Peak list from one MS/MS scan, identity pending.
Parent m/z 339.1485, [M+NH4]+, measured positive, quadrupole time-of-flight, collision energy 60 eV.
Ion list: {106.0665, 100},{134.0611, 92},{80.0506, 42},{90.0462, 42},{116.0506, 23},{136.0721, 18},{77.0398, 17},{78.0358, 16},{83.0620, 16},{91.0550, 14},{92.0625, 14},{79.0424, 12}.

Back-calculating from [M+NH4]+, 339.1485 - 18.0338 yields a neutral mass of 321.1147 Da.
There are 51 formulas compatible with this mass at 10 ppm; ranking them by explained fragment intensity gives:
C15H19N3O3S -0.1 ppm, 100%
C12H17F2N3O5 +3.3 ppm, 100%
C10H14F3N7O2 -4.5 ppm, 100%
C16H20NO4P +5.2 ppm, 100%
Spectrum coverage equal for C15H19N3O3S and C12H17F2N3O5. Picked C15H19N3O3S, -0.1 ppm, RDBE 8.
Main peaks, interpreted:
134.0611 C8H8NO+, loss of C7H15N3O2S
116.0506 C8H6N+, loss of C7H17N3O3S
106.0665 C7H8N+, loss of C8H15N3O3S
90.0462 C7H6+, loss of C8H17N4O3S
77.0398 C6H5+, loss of C9H18N4O3S; phenyl
Structural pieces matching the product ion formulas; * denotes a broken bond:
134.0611 *Cc1cccc(C(N)=O)c1
90.0462 *Cc1cccc(*)c1
77.0398 *c1cccc(*)c1
Answer: C15H19N3O3S, CC(C)(C)c1noc(CS(=O)Cc2cccc(C(N)=O)c2)n1
